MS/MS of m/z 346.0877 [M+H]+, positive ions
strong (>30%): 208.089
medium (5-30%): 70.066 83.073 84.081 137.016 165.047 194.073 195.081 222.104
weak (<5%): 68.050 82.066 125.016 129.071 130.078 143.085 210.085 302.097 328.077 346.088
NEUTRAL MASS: 345.0802
CANDIDATE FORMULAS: C15H20ClNO4S (+0.8 ppm), C12H22F2NO2PS2 (+1.9 ppm), C11H13F2N7O2S (-4.4 ppm), C12H19F3NO3PS (+8.4 ppm); 91 CHNOPSFCl formulas within 10 ppm
FORMULA: C15H20ClNO4S
FRAGMENTS: 222.104 C13H17ClN+, 208.089 C12H15ClN+, 194.073 C11H13ClN+
DIAGNOSTIC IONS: 84.081 = tetrahydropyridinium (piperidine type)
NAME: 2-{2-[4-(4-chlorophenyl)piperidin-1-yl]ethanesulfonyl}acetic acid
SMILES: O=C(O)CS(=O)(=O)CCN1CCC(c2ccc(Cl)cc2)CC1
INSTRUMENT: Bruker timsTOF Pro 2
COLLISION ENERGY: 40 eV
CCS: 182.9
